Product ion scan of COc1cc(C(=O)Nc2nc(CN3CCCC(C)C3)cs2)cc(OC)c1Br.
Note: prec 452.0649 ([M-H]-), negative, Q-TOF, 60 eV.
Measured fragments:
267.9492 (100), 282.9720 (94), 78.9192 (50), 111.0022 (37), 209.0981 (34), 268.9582 (33), 209.1027 (18), 174.0047 (12), 189.0311 (9), 199.9450 (5), 238.9460 (3), 452.0589 (3), 168.0856 (3), 175.0878 (3), 159.0941 (2)
CCS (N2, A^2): 212.7
